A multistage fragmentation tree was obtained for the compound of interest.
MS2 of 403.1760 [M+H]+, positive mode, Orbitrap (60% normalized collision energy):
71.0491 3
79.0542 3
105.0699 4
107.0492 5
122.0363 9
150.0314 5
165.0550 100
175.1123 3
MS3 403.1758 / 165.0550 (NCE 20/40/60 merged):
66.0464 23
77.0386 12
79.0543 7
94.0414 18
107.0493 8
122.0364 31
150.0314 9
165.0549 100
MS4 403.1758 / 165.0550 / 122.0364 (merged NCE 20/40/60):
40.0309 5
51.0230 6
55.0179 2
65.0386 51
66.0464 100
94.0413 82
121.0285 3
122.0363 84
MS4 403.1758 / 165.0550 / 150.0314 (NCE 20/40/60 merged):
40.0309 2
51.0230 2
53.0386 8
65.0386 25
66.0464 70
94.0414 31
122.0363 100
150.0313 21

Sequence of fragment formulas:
C22H27O7+, minus C13H18O4 gives C9H9O3+, minus C2H3O gives C7H6O2+
C22H27O7+, minus C13H18O4 gives C9H9O3+, minus CH3 gives C8H6O3+
Formula: C22H26O7
Smiles: CCCC1=CC2=C(CO1)C(=O)C(C)(O)C(OC(=O)c1c(C)cc(OC)cc1O)C2
